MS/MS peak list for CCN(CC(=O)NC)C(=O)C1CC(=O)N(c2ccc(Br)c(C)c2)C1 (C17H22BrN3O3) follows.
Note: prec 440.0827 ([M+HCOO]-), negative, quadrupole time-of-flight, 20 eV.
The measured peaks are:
m/z, I
115.088, 9
140.072, 7
209.092, 5
277.983, 37
337.055, 8
394.078, 100
CCS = 198.0
